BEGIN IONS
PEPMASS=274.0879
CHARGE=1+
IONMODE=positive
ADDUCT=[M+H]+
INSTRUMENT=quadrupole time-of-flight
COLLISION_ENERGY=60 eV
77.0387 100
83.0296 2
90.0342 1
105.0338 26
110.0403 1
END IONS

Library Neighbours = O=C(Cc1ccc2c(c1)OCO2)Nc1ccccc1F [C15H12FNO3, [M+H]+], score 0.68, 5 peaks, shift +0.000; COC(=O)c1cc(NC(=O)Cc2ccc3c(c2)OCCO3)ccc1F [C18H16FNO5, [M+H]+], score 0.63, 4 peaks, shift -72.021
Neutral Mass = 273.0801
Formula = C15H12FNO3
Fragments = 105.0338 C7H5O+, 77.0387 C6H5+
Smiles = c1(F)ccc(C(=O)OC)cc1NC(=O)c1ccccc1
